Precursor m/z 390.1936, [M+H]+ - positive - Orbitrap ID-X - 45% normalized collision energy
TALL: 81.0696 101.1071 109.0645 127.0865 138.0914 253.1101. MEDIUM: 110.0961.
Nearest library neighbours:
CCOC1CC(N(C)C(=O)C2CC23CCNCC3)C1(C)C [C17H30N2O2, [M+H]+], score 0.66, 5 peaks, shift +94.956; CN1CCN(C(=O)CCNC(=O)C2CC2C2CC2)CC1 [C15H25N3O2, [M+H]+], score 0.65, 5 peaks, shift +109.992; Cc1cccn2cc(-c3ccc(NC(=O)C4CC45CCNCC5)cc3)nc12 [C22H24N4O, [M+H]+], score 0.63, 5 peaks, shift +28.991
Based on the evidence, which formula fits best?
C21H28ClN3O2
Main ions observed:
109.0645 C7H9O+, 101.1071 C5H13N2+, 81.0696 C6H9+
SMILES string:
CC1CN(C(=O)C2CC23CCNCC3)CCN1C(=O)Cc1cccc(Cl)c1
